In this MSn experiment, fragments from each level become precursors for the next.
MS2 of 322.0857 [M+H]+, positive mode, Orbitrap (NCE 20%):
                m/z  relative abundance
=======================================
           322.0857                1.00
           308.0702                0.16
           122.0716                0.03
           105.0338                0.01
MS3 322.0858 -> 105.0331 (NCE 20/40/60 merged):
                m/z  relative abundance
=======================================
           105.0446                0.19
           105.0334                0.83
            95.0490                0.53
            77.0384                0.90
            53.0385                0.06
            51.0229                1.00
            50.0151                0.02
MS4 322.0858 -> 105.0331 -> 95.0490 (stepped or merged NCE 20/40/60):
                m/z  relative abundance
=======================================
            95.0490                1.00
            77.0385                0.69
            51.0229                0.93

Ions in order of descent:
C14H16N3O4S+ -(C7H11N3O3S)-> C7H5O+
formula	C14H15N3O4S
smiles	COC(=O)c1ccc(S(=O)(=O)N2CCn3nccc3C2)cc1
